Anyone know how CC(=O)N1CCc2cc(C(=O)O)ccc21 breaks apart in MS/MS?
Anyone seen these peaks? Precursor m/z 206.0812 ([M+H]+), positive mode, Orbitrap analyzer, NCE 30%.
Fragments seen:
[118.0651 8; 120.0807 100; 146.0600 9; 160.0756 3; 162.0915 7; 164.0706 30; 188.0705 4; 206.0812 21]
